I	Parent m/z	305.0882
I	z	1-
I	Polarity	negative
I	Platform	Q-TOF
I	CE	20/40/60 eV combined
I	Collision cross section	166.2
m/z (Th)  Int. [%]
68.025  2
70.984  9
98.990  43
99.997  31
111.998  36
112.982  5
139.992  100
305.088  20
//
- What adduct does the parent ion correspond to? [M-H]-
- Exact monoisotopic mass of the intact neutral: 306.0951
- What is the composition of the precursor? C14H14FN4OS-
- What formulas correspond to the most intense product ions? 139.992 C4H2N3OS-; 111.998 C3H2N3S-; 99.997 C2H2N3S-
- The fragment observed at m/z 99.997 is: C2H2N3S-
- Precursor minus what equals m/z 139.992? C10H12FN
- Which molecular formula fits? C14H15FN4OS
- Rings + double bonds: 9
- Please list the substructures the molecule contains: amide, thioether, benzene ring, aryl fluoride
- Structure, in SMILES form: O=C(CSc1nnc[nH]1)N(Cc1ccccc1F)C1CC1
- Which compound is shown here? N-cyclopropyl-N-[(2-fluorophenyl)methyl]-2-(4H-1,2,4-triazol-3-ylsulfanyl)acetamide
